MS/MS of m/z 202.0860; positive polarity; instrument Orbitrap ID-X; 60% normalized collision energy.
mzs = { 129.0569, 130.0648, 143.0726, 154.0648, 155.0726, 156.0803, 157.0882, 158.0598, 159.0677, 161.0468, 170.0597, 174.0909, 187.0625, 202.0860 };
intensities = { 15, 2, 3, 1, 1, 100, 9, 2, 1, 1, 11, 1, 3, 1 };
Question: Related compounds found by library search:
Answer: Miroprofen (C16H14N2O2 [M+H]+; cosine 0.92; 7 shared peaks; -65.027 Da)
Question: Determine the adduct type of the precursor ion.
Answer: [M+H]+
Question: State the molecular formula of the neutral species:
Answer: C12H11NO2
Question: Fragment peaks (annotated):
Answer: 170.0597 C11H8NO+, 157.0882 C11H11N+, 156.0803 C11H10N+, 143.0726 C10H9N+, 129.0569 C9H7N+
Question: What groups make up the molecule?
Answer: carboxylic acid; benzene ring; pyridine
Question: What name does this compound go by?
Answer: 2-(quinolin-3-yl)propanoic acid
Question: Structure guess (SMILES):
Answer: CC(C(=O)O)c1cnc2ccccc2c1
